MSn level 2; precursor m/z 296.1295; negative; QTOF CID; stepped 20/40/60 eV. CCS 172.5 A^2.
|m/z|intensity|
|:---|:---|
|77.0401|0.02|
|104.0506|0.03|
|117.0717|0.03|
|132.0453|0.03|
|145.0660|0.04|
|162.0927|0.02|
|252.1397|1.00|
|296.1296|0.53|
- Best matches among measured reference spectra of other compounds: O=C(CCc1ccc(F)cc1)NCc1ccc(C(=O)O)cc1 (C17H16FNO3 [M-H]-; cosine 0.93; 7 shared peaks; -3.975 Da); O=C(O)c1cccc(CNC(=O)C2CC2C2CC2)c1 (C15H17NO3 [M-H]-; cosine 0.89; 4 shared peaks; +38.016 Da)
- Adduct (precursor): [M-H]-
- Anyone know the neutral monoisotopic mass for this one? 297.1365
- Which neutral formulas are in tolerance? C18H19NO3 (+1.0 ppm), C8H17F2N7O3 (+2.3 ppm), C11H16FN7O2 (+6.1 ppm); 27 CHNOPSFCl formulas within 10 ppm
- Molecular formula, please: C18H19NO3
- Label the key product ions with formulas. 252.1397 C17H18NO-, 145.0660 C10H9O-, 104.0506 C7H6N-
- Canonical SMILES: Cc1cccc(CCC(=O)NCc2cccc(C(=O)O)c2)c1
